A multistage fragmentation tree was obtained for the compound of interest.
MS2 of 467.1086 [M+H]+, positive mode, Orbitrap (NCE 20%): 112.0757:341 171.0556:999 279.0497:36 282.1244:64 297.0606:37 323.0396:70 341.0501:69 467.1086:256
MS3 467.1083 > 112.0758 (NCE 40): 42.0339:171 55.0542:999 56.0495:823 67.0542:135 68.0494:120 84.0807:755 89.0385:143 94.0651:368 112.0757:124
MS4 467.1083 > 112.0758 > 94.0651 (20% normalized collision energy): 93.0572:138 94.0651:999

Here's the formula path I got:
C23H24BrN4O2+ -(C17H14BrN3O)-> C6H10NO+ -(H2O)-> C6H8N+
Candidate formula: C23H23BrN4O2
Structure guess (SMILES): Cc1cc(Br)ccc1NC(=O)C1CCN(C(=O)c2cccn2-c2cccnc2)CC1
Title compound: N-(4-BROMO-2-METHYLPHENYL)-1-[1-(PYRIDIN-3-YL)-1H-PYRROLE-2-CARBONYL]PIPERIDINE-4-CARBOXAMIDE
